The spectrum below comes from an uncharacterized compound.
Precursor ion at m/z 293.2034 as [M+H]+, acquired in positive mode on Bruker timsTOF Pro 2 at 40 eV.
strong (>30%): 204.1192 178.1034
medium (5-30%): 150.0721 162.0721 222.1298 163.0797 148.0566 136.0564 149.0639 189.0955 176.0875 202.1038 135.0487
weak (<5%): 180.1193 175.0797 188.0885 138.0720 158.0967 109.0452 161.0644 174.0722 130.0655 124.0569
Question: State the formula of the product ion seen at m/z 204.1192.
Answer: C13H15FN+
Question: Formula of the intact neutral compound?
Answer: C17H25FN2O
Question: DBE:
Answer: 6
Question: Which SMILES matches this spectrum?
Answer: C=C(C)CNC(C)c1cc(F)ccc1N1CCC(O)CC1
